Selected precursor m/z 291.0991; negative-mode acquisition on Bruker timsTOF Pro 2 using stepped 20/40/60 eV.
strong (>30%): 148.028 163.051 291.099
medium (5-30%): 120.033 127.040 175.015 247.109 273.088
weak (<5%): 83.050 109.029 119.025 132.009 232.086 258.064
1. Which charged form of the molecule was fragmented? [M-H]-
2. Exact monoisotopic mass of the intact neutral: 292.1059
3. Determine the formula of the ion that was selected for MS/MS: C14H15N2O5-
4. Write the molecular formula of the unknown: C14H16N2O5
5. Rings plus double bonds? 8
6. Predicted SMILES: Cn1c(=O)oc2cc(NC(=O)CC(C)(C)C(=O)O)ccc21
